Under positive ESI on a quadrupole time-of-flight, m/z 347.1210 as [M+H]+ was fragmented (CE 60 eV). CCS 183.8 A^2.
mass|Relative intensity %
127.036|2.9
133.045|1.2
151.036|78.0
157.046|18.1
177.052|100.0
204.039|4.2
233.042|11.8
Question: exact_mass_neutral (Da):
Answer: 346.1129
Question: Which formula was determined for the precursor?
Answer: C18H17F2N2O3+
Question: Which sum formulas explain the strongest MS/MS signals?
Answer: 233.042 C13H7F2O2+; 204.039 C12H6F2O+; 177.052 C11H7F2+
Question: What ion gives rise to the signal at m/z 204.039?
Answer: C12H6F2O+
Question: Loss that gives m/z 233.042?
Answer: C5H10N2O
Question: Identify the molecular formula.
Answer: C18H16F2N2O3
Question: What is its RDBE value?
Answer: 11
Question: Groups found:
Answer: amide, lactam, benzene ring, aryl fluoride
Question: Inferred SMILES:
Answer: O=C1CCN(C(=O)c2ccc(Oc3ccc(F)cc3F)cc2)CCN1
